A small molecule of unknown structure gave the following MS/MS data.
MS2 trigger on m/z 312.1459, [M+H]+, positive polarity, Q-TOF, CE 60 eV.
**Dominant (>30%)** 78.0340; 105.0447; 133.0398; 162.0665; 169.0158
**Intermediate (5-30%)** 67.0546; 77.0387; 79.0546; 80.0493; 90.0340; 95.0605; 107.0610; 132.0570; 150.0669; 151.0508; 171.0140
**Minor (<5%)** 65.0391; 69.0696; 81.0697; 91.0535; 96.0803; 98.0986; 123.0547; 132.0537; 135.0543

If [M+H]+ is correct, the neutral compound is 312.1459 - 1.0073 = 311.1386 Da.
Elemental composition C15H22ClN3O2 (-4.6 ppm, RDBE 6), picked from 28 formulas within 10 ppm.
MS2 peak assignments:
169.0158 C7H6ClN2O+, loss of C8H17NO
162.0665 C8H8N3O+, loss of C7H15ClO
150.0669 C7H8N3O+, loss of C8H15ClO
133.0398 C7H5N2O+, loss of C8H18ClNO
105.0447 C6H5N2+, loss of C9H18ClNO2
95.0605 C5H7N2+, loss of C10H16ClNO2
78.0340 C5H4N+, loss of C10H19ClN2O2
Identified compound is N-(5-chloro-4-methylpyridin-3-yl)-4-(2-hydroxyethyl)azepane-1-carboxamide; C15H22ClN3O2; Cc1c(Cl)cncc1NC(=O)N1CCCC(CCO)CC1
